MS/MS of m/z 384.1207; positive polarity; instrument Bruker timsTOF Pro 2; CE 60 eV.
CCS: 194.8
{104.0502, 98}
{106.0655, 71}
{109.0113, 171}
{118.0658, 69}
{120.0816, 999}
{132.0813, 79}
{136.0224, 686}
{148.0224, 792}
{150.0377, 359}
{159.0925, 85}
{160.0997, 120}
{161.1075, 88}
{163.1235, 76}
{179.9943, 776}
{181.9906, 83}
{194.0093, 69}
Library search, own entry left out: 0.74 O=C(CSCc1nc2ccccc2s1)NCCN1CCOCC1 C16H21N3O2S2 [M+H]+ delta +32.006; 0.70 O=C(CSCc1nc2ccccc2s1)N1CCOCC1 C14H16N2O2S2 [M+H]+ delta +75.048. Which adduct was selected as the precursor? [M+H]+. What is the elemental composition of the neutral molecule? C20H21N3OS2. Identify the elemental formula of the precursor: C20H22N3OS2+. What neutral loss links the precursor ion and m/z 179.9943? C12H16N2O. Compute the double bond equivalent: 12. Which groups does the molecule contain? amide; aniline nitrogen; thioether; benzene ring; piperazine; thiazole. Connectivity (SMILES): O=C(CSCc1nc2ccccc2s1)N1CCN(c2ccccc2)CC1.
